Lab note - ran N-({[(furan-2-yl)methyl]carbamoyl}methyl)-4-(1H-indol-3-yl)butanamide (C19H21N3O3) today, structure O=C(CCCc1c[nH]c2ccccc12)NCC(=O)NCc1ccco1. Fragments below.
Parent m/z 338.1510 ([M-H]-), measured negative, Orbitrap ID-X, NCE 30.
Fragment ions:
83.025:0.04 96.045:1.00 153.066:0.74 168.081:0.14 184.076:0.24 215.119:0.02 241.097:0.03 258.124:0.05 338.150:0.16.
